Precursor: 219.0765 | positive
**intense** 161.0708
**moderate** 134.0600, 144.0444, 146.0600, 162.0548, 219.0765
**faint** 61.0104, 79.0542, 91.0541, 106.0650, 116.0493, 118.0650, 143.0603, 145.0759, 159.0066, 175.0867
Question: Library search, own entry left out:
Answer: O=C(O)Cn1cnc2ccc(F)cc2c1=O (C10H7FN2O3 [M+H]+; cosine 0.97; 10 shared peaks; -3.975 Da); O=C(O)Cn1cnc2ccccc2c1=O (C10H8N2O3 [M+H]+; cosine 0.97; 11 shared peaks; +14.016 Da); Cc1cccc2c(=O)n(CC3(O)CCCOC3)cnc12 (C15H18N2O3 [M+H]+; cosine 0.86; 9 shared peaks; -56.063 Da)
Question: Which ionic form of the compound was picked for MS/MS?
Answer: [M+H]+
Question: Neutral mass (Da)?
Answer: 218.0691
Question: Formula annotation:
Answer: C11H10N2O3
Question: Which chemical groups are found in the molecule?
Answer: carboxylic acid, benzene ring, pyrimidine
Question: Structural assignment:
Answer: Cc1cccc2c(=O)n(CC(=O)O)cnc12
Question: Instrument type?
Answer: Orbitrap ID-X
Question: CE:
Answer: 45% (normalized)
